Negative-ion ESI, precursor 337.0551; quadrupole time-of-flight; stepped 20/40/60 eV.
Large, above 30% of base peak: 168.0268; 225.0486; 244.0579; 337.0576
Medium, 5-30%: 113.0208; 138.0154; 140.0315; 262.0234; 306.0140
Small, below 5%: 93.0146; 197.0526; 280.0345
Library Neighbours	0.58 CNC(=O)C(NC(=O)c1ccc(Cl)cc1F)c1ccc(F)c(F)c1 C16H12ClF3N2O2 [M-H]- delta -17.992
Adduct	[M-H]-
Neutral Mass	338.0634
Formula	C16H13ClF2N2O2
Fragments	306.0140 C15H7ClF2NO2-, 244.0579 C14H8F2NO-, 168.0268 C8H4F2NO-, 140.0315 C7H4F2N-, 113.0208 C6H3F2-
Smiles	CNC(=O)C(NC(=O)c1ccccc1Cl)c1ccc(F)c(F)c1
